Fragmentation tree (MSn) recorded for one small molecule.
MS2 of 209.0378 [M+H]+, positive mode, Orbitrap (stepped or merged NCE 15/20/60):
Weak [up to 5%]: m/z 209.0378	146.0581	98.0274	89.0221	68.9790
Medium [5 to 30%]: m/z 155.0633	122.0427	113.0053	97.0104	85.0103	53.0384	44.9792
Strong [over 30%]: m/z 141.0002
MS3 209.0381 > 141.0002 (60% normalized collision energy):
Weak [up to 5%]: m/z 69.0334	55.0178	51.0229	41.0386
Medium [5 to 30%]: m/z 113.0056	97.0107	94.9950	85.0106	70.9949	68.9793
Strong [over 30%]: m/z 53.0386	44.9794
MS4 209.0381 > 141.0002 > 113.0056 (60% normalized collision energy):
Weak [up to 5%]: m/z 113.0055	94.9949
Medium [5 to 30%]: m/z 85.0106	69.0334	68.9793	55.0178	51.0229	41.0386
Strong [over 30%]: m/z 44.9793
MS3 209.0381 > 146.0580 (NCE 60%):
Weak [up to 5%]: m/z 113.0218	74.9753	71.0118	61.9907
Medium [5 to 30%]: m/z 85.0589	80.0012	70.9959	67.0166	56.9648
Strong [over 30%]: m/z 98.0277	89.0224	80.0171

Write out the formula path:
C9H9N2O2S+ -(C3H4N2)-> C6H5O2S+ -(CO)-> C5H5OS+
Q: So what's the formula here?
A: C9H8N2O2S
Q: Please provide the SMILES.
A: O=C(O)c1ccc(Cn2cccn2)s1
